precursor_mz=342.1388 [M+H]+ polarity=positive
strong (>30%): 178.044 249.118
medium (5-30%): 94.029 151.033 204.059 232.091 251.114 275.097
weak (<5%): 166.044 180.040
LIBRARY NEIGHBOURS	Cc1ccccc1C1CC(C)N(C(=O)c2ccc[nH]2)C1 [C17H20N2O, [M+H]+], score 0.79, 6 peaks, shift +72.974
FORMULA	C17H19N5OS
FRAGMENTS	275.097 C13H15N4OS+, 249.118 C12H17N4S+, 232.091 C12H14N3S+, 178.044 C8H8N3S+, 151.033 C7H7N2S+
SMILES	c1nc(N2CCC(NC(=O)c3ccc[nH]3)CC2)c2cc(C)sc2n1
NAME	N-(1-{6-methylthieno[2,3-d]pyrimidin-4-yl}piperidin-4-yl)-1H-pyrrole-2-carboxamide
INSTRUMENT	Bruker timsTOF Pro 2
COLLISION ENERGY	40 eV
CCS	186.3
